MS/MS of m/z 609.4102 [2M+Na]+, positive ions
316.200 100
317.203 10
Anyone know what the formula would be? C16H27N3O2. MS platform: Bruker timsTOF Pro 2. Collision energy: 40 eV. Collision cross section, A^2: 254.6.
